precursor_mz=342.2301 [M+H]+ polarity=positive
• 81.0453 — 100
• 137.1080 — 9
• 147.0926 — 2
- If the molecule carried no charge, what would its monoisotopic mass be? 341.2216
- Which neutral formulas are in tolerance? C19H27N5O (+3.7 ppm), C16H31N5OS (-6.2 ppm), C13H32FN5O2S (-9.5 ppm); 16 CHNOPSFCl formulas within 10 ppm
- Empirical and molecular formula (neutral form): C19H27N5O
- SMILES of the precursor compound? CC(C)Cn1cc(CNCC2CC(=O)N(C)C2c2cccnc2)cn1
- MS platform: Bruker timsTOF Pro 2
- Which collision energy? 60 eV
